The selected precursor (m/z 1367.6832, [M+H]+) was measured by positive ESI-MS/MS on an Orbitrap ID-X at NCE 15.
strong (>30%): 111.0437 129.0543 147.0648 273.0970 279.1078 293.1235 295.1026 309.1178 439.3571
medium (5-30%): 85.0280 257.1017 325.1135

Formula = C65H106O30
Name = Hederacolchiside E
Smiles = CC1OC(OC2C(CO)OC(OCC3OC(OC(=O)C45CCC(C)(C)CC4C4=CCC6C7(C)CCC(OC8OCC(OC9OC(CO)C(O)C(O)C9O)C(O)C8OC8OC(C)C(O)C(O)C8O)C(C)(C)C7CCC6(C)C4(C)CC5)C(O)C(O)C3O)C(O)C2O)C(O)C(O)C1O
Main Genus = Hedera
